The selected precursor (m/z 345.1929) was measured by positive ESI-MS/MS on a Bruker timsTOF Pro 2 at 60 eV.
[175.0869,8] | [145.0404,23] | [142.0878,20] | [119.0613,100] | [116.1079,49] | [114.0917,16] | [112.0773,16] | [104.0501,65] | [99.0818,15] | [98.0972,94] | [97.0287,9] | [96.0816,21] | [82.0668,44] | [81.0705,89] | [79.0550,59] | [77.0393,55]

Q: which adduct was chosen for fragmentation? [M+H]+
Formula: C18H24N4O3
Fragment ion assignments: 119.0613 C7H7N2+; 116.1079 C6H14NO+; 104.0501 C7H6N+; 98.0972 C6H12N+; 82.0668 C5H8N+; 81.0705 C6H9+; 79.0550 C6H7+; 77.0393 C6H5+
Are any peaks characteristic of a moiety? 77.0393 = phenyl
Enter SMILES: CC(CNC(=O)N1CCC(C)C1CO)c1nc(-c2ccccc2)no1
